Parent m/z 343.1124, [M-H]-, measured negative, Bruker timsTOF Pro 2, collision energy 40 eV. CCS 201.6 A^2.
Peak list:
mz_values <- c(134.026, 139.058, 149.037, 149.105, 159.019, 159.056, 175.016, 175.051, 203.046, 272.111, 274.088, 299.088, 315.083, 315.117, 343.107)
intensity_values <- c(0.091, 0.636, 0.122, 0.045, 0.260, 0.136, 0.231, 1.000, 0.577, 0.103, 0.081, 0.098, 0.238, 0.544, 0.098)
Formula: C18H20N2O3S
Precursor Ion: C18H19N2O3S-
Fragments: 203.046 C10H7N2O3-; 175.051 C9H7N2O2-; 139.058 C8H11S-
Name: 5-methyl-N-(2-methyl-3-oxo-3,4-dihydro-2H-1,4-benzoxazin-6-yl)-4-propylthiophene-2-carboxamide
Smiles: CCCc1cc(C(=O)Nc2ccc3c(c2)NC(=O)C(C)O3)sc1C
